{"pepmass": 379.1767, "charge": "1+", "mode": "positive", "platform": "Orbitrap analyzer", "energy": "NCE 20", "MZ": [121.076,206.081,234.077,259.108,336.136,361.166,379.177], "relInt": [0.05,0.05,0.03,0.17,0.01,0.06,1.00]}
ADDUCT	[M+H]+
NEUTRAL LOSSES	H2O (water) to 361.166
FORMULA	C21H22N4O3
SMILES	COc1ccc2nc(C(=O)N3CCN(c4ccccn4)CC3)cc(OC)c2c1
NAME	4,6-dimethoxy-2-[4-(pyridin-2-yl)piperazine-1-carbonyl]quinoline
